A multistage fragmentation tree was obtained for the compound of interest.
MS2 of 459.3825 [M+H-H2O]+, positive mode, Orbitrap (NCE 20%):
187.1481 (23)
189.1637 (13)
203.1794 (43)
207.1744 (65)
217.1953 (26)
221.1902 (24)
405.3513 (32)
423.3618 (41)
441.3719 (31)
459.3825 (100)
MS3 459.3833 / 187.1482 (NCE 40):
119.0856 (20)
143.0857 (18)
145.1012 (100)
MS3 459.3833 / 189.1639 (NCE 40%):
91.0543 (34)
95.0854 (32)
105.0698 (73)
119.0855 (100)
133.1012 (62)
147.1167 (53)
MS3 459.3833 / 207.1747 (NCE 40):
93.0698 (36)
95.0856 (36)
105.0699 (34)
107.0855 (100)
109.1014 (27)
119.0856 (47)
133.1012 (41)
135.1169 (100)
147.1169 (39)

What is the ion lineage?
C30H51O3+, minus C16H32O3 gives C14H19+
C30H51O3+, minus C16H30O3 gives C14H21+
C30H51O3+, minus C16H28O2 gives C14H23O+
- What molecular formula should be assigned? C30H52O4
- Output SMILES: C(CCC(C)(O)C1CCC2(C)C1C(O)CC1C3(C)CCC(O)C(C)(C)C3C(O)CC12C)=C(C)C
- Library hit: Protopanaxatriol
- Common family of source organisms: Araliaceae
